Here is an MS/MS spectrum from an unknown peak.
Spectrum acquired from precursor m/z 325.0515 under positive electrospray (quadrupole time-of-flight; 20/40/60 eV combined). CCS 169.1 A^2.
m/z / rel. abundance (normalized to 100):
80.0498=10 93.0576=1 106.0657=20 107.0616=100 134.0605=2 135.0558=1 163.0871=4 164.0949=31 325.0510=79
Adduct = [M+H]+
Precursor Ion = C15H15Cl2N2O2+
Fragments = 164.0949 C9H12N2O+, 163.0871 C9H11N2O+, 80.0498 C5H6N+
Formula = C15H14Cl2N2O2
Rdbe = 9
Groups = amide, benzene ring, pyridine, aryl chloride
Smiles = CC(Oc1ccc(Cl)cc1Cl)C(=O)NCc1cccnc1
